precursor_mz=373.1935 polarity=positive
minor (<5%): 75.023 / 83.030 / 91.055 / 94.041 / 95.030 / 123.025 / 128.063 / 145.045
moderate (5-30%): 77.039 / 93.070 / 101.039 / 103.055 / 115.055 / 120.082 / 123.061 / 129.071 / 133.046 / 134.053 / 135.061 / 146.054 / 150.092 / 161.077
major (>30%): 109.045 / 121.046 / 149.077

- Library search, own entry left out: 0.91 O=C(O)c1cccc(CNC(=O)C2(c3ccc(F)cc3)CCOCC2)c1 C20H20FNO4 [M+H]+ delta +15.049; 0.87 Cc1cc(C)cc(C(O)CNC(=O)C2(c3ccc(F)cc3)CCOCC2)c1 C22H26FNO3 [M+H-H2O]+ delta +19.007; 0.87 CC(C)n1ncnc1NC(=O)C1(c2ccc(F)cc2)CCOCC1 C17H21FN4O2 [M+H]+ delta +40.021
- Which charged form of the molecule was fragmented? [M+H]+
- what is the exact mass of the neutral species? 372.1849
- Molecular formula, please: C21H25FN2O3
- What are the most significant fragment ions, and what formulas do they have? 149.077 C10H10F+, 146.054 C10H7F+, 135.061 C9H8F+, 123.061 C8H8F+, 121.046 C8H6F+, 109.045 C7H6F+, 103.055 C8H7+, 101.039 C8H5+
- Which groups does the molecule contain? amide, methoxy, benzene ring, pyridine, aryl fluoride
- Assigned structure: COc1c(C)cnc(CNC(=O)C2(c3ccc(F)cc3)CCOCC2)c1C
- Instrument: Bruker timsTOF Pro 2
- CE: 60 eV
- CCS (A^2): 190.3
